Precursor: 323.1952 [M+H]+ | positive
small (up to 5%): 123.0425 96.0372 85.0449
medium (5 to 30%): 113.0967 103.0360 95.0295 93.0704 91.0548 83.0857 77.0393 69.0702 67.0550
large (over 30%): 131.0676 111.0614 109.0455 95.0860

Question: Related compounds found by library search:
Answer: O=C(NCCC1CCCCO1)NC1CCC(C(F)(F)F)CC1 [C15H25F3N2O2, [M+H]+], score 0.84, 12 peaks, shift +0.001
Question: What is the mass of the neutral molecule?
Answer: 322.1868
Question: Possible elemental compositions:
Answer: C15H25F3N2O2 (+3.4 ppm), C10H23F5N6 (-7.8 ppm), C18H22N6 (-8.3 ppm); 23 CHNOPSFCl formulas within 10 ppm
Question: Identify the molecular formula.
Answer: C15H25F3N2O2
Question: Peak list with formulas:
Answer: 131.0676 C7H9F2+, 95.0860 C7H11+, 93.0704 C7H9+
Question: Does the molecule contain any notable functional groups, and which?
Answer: urea; trifluoromethyl
Question: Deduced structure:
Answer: CC(NC(=O)NC1CCCC(C(F)(F)F)C1)C1CCOCC1
Question: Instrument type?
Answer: Bruker timsTOF Pro 2
Question: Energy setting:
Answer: 60 eV
Question: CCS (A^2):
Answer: 173.4
